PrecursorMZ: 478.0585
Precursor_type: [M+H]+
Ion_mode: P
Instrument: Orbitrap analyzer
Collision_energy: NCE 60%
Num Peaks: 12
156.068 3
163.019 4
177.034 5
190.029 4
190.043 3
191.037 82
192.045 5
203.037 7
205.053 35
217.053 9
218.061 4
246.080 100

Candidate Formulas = C19H16ClN5O6S (+0.5 ppm), C20H17ClF4NO4P (-1.6 ppm), C16H23Cl2FNO8P (-2.1 ppm); 214 CHNOPSFCl formulas within 5 ppm
Formula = C19H16ClN5O6S
Groups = nitro, sulfonamide, benzene ring, pyridine, piperazine, aryl chloride
Smiles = O=[N+]([O-])c1ccc(S(=O)(=O)N2CCN(c3ccnc4cc(Cl)ccc34)CC2)c([N+](=O)[O-])c1
Name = VR23
